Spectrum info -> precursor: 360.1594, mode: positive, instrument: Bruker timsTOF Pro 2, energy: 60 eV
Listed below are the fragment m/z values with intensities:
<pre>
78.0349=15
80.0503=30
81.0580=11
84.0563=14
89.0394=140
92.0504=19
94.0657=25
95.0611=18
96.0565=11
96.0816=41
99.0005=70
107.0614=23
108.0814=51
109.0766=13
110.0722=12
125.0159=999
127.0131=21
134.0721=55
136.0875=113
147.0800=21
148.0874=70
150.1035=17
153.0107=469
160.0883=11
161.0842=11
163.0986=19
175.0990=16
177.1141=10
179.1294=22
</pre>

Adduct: [M+H]+
Formula: C18H22ClN5O
Smiles: C1(c2nnc(C)[nH]2)CN(C)CC12CN(C(=O)c1ccc(Cl)cc1C)C2
